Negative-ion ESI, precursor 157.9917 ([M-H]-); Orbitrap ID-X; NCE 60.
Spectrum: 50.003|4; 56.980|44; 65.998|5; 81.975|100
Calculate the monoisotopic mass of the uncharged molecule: 158.9990. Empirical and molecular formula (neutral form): C5H5NO3S. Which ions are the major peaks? 81.975 C3NS-. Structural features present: carboxylic acid; methoxy. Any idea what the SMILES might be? COc1cc(C(=O)O)sn1.
